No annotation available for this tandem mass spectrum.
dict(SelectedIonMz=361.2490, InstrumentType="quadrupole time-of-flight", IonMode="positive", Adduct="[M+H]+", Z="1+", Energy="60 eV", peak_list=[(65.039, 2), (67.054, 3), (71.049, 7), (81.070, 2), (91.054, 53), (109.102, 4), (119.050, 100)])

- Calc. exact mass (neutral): 360.2413
- Parent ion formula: C21H33N2O3+
- Assign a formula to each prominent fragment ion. 119.050 C8H7O+, 109.102 C8H13+, 91.054 C7H7+, 71.049 C4H7O+, 67.054 C5H7+
- Write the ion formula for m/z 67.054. C5H7+
- What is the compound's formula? C21H32N2O3
- Annotation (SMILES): Cc1ccc(C(=O)NC(C(=O)NC(C)CCC2CCCO2)C(C)C)cc1
- Compound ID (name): 3-methyl-2-[(4-methylphenyl)formamido]-N-[4-(oxolan-2-yl)butan-2-yl]butanamide
